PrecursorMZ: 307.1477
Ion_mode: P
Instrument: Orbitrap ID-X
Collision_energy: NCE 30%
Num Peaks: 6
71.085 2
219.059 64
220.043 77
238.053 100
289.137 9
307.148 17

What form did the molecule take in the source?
[M+H]+
Neutral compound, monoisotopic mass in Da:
306.1402
Report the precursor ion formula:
C16H23N2O2S+
Q: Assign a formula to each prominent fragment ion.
289.137 C16H21N2OS+; 220.043 C11H10NO2S+; 219.059 C11H11N2OS+
What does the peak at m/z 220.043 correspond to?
C11H10NO2S+
What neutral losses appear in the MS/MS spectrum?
H2O (water) to 289.137
Determine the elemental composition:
C16H22N2O2S
rdbe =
7
Which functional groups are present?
amide, pyridine, thiophene
Structure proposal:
CCn1ccc2sc(C)c(C(=O)NCCC(C)C)c2c1=O
